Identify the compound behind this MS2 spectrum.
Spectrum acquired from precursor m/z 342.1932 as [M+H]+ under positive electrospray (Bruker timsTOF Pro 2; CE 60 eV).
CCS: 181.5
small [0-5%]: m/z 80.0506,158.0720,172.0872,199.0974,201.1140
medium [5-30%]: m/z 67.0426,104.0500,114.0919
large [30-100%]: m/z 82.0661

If [M+H]+ is correct, the neutral compound is 342.1932 - 1.0073 = 341.1859 Da.
Got 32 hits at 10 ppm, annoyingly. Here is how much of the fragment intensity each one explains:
C18H23N5O2 +2.2 ppm, 100%
C17H27NO6 +6.1 ppm, 96%
C13H21F2N9 -8.4 ppm, 99%
C16H22F3N5 +9.4 ppm, 99%
Coverage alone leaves C18H23N5O2 and C13H21F2N9 tied. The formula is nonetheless C18H23N5O2 (+2.2 ppm, RDBE 10).
Product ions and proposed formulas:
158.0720 C9H8N3+, loss of C9H16N2O2
114.0919 C6H12NO+, loss of C12H12N4O
104.0500 C7H6N+, loss of C11H18N4O2
82.0661 C5H8N+, loss of C13H16N4O2
67.0426 C4H5N+, loss of C14H19N4O2
The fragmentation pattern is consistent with COC1CC(C(=O)N2CCn3c(nnc3-c3ccccc3)C2)N(C)C1, formula C18H23N5O2.
